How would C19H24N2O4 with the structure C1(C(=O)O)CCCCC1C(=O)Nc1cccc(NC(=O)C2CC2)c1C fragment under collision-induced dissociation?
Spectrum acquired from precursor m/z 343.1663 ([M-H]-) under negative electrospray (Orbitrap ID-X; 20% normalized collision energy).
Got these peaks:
mz:153.055 int:100; mz:343.165 int:89; mz:189.102 int:43; mz:325.154 int:12
